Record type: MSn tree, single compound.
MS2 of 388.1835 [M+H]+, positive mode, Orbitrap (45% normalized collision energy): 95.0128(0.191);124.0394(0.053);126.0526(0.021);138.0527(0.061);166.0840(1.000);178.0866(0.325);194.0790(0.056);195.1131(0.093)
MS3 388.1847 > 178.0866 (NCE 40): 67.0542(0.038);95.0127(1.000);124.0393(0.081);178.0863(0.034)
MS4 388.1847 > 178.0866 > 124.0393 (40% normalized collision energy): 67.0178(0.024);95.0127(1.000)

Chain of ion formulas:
C18H25F3N3O3+ -(C8H13F3N2O)-> C10H12NO2+ -(C4H6)-> C6H6NO2+
Question: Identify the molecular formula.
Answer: C18H24F3N3O3
Question: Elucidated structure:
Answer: O=C(NC1CCN(C(=O)c2ccco2)CC1)C1CCCN(CC(F)(F)F)C1
